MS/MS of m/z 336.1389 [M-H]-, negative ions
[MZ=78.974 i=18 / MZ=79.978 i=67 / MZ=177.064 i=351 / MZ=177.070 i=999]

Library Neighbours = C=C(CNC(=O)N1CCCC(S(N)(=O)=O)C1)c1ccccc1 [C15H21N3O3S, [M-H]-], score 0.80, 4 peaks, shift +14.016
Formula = C16H23N3O3S
Fragments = 177.070 C6H13N2O2S-
Smiles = NS(=O)(=O)CC1CCN(C(=O)NC2Cc3ccccc3C2)CC1
Instrument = Bruker timsTOF Pro 2
Collision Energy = 20/40/60 eV combined
Ccs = 202.7
